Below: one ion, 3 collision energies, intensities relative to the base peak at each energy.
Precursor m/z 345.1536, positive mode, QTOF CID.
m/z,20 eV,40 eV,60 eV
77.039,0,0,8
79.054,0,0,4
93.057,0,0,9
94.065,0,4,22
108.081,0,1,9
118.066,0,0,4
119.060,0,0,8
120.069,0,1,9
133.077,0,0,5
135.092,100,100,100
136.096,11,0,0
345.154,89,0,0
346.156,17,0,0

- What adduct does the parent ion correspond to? [M+H]+
- Major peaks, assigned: 135.092 C8H11N2+; 94.065 C6H8N+
- Give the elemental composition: C15H19F3N4O2
- 2D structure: Cn1ncc2c1CCCC2NC(=O)C1CC(=O)N(CC(F)(F)F)C1
